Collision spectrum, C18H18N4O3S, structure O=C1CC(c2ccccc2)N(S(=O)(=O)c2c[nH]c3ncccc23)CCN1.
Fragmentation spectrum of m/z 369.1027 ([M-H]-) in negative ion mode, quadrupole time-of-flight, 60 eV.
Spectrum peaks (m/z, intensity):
BEGIN PEAKS
m/z 115.0297, intensity 31
m/z 116.0375, intensity 100
m/z 132.0327, intensity 20
END PEAKS
CCS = 192.6
